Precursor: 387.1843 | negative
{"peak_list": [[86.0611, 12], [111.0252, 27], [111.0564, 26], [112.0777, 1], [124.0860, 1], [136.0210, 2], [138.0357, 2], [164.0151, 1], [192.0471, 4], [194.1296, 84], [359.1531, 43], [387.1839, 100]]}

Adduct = [M-H]-
Neutral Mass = 388.1911
Candidate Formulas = C20H25FN4O3 (+1.3 ppm), C20H28N4O2S (-4.4 ppm), C16H21FN10O (+8.2 ppm); 87 CHNOPSFCl formulas within 10 ppm
Formula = C20H25FN4O3
Fragments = 359.1531 C18H20FN4O3-, 194.1296 C10H16N3O-, 111.0564 C5H7N2O-, 111.0252 C6H4FO-, 86.0611 C4H8NO-
Smiles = CC(C)c1nc(C2CCN(C(=O)NC3CCOc4ccc(F)cc43)CC2)no1
Instrument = Bruker timsTOF Pro 2
Collision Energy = stepped 20/40/60 eV
Ccs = 202.2
